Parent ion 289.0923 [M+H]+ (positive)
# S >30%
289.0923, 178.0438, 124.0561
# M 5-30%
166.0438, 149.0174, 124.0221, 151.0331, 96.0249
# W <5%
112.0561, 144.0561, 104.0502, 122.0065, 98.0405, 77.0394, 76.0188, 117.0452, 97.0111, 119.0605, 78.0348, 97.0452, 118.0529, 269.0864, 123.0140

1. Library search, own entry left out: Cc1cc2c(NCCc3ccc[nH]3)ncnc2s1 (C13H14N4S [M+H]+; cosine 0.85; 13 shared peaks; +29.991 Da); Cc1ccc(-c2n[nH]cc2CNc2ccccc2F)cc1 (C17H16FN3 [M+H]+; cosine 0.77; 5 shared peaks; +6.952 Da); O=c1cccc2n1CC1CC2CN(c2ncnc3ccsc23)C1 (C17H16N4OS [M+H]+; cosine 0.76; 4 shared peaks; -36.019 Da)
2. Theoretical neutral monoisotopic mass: 288.0845
3. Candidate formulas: C8H13ClN8O2 (+0.1 ppm), C10H16ClF3N2O2 (-0.8 ppm), C14H13FN4S (+1.8 ppm), C12H20Cl2F2O (-3.1 ppm), C12H15F2N2O2P (+3.8 ppm); 43 CHNOPSFCl formulas within 10 ppm
4. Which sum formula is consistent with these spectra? C14H13FN4S
5. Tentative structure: Cc1cc2c(NCCc3ncccc3F)ncnc2s1
6. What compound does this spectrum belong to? N-[2-(3-fluoropyridin-2-yl)ethyl]-6-methylthieno[2,3-d]pyrimidin-4-amine
7. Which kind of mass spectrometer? Bruker timsTOF Pro 2
8. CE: stepped 20/40/60 eV
9. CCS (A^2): 163.4
